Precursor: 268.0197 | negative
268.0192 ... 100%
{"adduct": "[M]-", "neutral_mass": "268.0197", "candidate_formulas": "C5H12ClF2N2O4P (+0.1 ppm), C10H15Cl2O2P (+1.8 ppm), C13H2F2N4O (-1.9 ppm), C9H9N4O2PS (+2.9 ppm); 24 CHNOPSFCl formulas within 5 ppm", "formula": "C13H2F2N4O", "precursor_ion": "C13H2F2N4O-", "instrument": "Orbitrap ID-X", "collision_energy": "20% (normalized)"}
